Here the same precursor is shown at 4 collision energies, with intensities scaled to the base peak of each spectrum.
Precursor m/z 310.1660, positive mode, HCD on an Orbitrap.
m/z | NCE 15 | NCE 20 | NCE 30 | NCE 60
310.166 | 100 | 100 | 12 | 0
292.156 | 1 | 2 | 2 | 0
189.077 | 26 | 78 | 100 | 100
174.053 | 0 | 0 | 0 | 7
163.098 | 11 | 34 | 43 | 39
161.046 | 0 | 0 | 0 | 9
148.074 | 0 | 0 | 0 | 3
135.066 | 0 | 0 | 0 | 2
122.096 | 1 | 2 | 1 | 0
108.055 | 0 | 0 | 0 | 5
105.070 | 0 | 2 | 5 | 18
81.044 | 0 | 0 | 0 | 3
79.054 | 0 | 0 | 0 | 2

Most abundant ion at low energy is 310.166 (C17H20N5O+); at high energy it is 189.077 (C9H9N4O+).
Adduct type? [M+H]+. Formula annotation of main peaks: 189.077 C9H9N4O+; 163.098 C8H11N4+; 105.070 C8H9+. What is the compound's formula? C17H19N5O. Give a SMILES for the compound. CCc1nc2c(NC(=O)NCCc3ccccc3)cccn2n1. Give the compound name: 3-{2-ETHYL-[1,2,4]TRIAZOLO[1,5-A]PYRIDIN-8-YL}-1-(2-PHENYLETHYL)UREA.
